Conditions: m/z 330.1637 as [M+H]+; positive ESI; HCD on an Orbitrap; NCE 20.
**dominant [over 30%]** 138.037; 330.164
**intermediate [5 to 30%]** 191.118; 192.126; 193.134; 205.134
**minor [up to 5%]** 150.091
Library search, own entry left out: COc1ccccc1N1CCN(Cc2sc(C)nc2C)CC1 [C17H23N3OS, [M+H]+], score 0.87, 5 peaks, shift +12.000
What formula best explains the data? C18H23N3OS
For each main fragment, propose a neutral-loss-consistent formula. 205.134 C12H17N2O+; 193.134 C11H17N2O+; 192.126 C11H16N2O+; 191.118 C11H15N2O+; 138.037 C7H8NS+
Structure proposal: COc1ccccc1N1CCN(Cc2nc3c(s2)CCC3)CC1
